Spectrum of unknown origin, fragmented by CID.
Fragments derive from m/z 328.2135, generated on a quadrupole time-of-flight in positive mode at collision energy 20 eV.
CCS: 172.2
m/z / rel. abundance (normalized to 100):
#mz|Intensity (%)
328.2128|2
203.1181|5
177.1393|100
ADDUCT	[M+H]+
FORMULA	C18H25N5O
SMILES	Cc1ccccc1N1CCN(C(=O)NCCc2cnn(C)c2)CC1
NAME	N-[2-(1-methyl-1H-pyrazol-4-yl)ethyl]-4-(2-methylphenyl)piperazine-1-carboxamide
